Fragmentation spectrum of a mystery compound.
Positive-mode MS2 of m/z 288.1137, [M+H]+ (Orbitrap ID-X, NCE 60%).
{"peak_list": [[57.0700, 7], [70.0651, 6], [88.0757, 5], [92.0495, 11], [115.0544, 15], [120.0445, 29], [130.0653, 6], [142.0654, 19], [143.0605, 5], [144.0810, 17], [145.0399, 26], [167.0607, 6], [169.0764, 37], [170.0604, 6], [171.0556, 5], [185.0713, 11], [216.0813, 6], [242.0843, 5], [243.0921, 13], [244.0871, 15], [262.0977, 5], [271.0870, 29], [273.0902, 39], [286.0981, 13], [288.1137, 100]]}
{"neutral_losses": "H3N (ammonia) to 271.0870", "diagnostic_ions": "130.0653 = indolylmethyl (quinolinium)", "formula": "C18H13N3O", "rdbe": "14", "class": "Organoheterocyclic compounds > Indoles and derivatives > Pyridoindoles", "name": "Rutaecarpine", "smiles": "O=c1c2ccccc2nc2n1CCc1c-2[nH]c2ccccc12", "reported_from": "Tetradium ruticarpum, Zanthoxylum integrifoliolum, Zanthoxylum rhetsum, Phellodendron chinense and 7 more"}
